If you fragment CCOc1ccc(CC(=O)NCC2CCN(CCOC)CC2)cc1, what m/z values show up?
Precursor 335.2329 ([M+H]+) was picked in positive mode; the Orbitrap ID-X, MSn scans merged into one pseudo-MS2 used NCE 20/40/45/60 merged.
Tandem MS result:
51.0229=2.5% C4H3+
59.0491=14.2% C3H7O+
77.0384=2.5% C6H5+
82.0650=2.3% C5H8N+
95.0490=7.0% C6H7O+
98.0963=9.7% C6H12N+
107.0490=23.3% C7H7O+
124.1119=9.2% C8H14N+
135.0803=9.3% C9H11O+
156.1382=100.0% C9H18NO+
303.2069=2.8% C18H27N2O2+
335.2327=55.6% C19H31N2O3+
